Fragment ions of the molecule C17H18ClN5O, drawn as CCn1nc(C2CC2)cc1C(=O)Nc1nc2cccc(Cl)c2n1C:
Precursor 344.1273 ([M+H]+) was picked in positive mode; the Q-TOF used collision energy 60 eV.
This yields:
strong (>30%): 81.0452 109.0764 [C6H9N2+] 173.0586 193.0040 [C8H4ClN3O+] 208.0276 [C9H7ClN3O+]
medium (5-30%): 77.0391 [C6H5+] 82.0656 130.0403 [C7H4N3+] 135.0557 [C7H7N2O+] 137.1077 [C8H13N2+] 144.0560 [C8H6N3+] 153.0217 [C7H6ClN2+] 166.0296 172.0512 [C9H6N3O+] 180.0326 [C8H7ClN3+] 182.0480 [C8H9ClN3+]
weak (<5%): 80.0501 [C5H6N+] 117.0453 [C7H5N2+] 118.0530 [C7H6N2+] 145.0626
